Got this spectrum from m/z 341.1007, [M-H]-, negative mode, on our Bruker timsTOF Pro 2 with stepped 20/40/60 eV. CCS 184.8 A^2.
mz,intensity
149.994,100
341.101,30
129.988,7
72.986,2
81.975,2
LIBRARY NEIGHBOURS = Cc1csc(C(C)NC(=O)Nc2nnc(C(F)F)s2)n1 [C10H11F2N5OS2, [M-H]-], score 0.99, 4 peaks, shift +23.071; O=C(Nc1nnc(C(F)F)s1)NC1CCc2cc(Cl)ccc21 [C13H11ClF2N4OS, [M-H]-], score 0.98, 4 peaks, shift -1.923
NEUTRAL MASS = 342.1074
FORMULA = C13H16F2N6OS
FRAGMENTS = 149.994 C3H2F2N3S-; 129.988 C3HFN3S-
SMILES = FC(F)c1nnc(NC(=O)Nc2cnn(C3CCCC3)c2C)s1
